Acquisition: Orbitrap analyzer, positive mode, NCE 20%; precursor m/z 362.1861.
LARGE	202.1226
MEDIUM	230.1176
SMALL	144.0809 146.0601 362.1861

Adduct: [M+H]+
Formula: C22H23N3O2
Fragments: 230.1176 C14H16NO2+, 202.1226 C13H16NO+, 144.0809 C10H10N+
Groups: amide; lactam; benzene ring; indole
Smiles: CC(C)CC(C(=O)Nc1cccc2[nH]ccc12)N1Cc2ccccc2C1=O
